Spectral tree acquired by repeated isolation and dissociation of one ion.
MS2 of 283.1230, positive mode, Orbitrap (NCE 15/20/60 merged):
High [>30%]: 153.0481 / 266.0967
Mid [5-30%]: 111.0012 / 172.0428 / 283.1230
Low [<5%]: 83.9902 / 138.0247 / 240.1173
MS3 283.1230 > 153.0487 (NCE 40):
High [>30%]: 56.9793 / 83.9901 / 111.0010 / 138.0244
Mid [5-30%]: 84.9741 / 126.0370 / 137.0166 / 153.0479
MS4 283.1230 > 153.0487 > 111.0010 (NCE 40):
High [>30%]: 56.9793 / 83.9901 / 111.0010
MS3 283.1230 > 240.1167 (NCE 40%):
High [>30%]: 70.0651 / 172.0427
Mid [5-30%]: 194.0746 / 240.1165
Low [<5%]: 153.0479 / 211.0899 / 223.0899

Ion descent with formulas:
C12H19N4O2S+ -(C5H10N2O2)-> C7H9N2S+ -(C3H6)-> C4H3N2S+
C12H19N4O2S+ -(CHNO)-> C11H18N3OS+
{"adduct": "[M+H]+", "formula": "C12H18N4O2S", "smiles": "CC(C)c1nc(C(=O)NC2CCN(C(N)=O)C2)cs1", "name": "N-(1-carbamoylpyrrolidin-3-yl)-2-(propan-2-yl)-1,3-thiazole-4-carboxamide"}
